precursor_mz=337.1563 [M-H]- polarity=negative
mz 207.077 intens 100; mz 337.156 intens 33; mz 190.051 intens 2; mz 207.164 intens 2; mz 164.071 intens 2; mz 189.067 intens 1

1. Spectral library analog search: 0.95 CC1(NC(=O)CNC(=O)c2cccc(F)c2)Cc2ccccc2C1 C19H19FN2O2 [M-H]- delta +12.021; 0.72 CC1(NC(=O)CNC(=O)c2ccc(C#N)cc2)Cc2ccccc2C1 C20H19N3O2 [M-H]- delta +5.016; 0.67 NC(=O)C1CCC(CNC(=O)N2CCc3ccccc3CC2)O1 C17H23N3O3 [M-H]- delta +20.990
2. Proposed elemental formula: C20H22N2O3
3. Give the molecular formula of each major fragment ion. 207.077 C10H11N2O3-
4. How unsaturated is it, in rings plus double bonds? 11
5. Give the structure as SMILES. COc1cccc(C(=O)NCC(=O)NC2(C)Cc3ccccc3C2)c1
6. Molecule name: 2-[(3-methoxyphenyl)formamido]-N-(2-methyl-2,3-dihydro-1H-inden-2-yl)acetamide
7. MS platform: Bruker timsTOF Pro 2
8. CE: 20 eV
9. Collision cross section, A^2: 189.3
